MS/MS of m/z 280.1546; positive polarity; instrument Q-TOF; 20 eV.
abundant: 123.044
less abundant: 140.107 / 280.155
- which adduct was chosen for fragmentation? [M+H]+
- Formula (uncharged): C15H21NO4
- Peak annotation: 140.107 C8H14NO+; 123.044 C7H7O2+
- Functional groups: carboxylic acid, amide, piperidine, furan
- Propose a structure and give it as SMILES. Cc1cc(C(=O)N2CCCCC2CCC(=O)O)c(C)o1
